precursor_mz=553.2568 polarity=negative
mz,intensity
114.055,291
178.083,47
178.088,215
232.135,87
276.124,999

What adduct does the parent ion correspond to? [2M-H]-. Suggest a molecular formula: C15H19NO4. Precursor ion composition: C30H37N2O8-. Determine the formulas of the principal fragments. 276.124 C15H18NO4-; 232.135 C14H18NO2-; 178.088 C10H12NO2-; 114.055 C5H8NO2-. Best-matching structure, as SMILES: COc1cccc(CCC(=O)N2CCC(C(=O)O)C2)c1. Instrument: Bruker timsTOF Pro 2. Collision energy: stepped 20/40/60 eV. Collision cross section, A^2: 242.5.
